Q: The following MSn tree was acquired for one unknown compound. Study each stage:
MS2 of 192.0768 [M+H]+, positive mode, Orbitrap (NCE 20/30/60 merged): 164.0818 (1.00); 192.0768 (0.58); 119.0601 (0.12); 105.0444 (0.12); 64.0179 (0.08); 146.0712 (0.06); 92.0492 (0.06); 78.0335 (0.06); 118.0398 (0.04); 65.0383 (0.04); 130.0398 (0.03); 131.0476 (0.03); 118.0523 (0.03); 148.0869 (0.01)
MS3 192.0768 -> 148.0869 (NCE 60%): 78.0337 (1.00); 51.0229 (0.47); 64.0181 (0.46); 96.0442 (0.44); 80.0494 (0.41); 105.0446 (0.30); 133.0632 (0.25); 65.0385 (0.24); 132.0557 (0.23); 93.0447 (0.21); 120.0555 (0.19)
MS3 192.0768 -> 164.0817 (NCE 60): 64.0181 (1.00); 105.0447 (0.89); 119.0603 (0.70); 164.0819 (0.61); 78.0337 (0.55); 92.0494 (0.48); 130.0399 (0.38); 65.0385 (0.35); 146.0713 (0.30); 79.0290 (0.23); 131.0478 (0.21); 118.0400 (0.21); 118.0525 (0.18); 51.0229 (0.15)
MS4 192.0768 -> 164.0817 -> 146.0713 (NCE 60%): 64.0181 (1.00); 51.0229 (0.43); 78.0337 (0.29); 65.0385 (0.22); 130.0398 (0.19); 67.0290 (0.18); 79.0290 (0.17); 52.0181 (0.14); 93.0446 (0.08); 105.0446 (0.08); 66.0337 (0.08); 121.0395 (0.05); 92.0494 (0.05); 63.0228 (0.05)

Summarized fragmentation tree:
C9H10N3O2+ -(CO2)-> C8H10N3+
C9H10N3O2+ -(CO)-> C8H10N3O+ -(H2O)-> C8H8N3+
{"formula": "C9H9N3O2", "smiles": "Cc1nn(C)c2nc(C(=O)O)ccc12"}
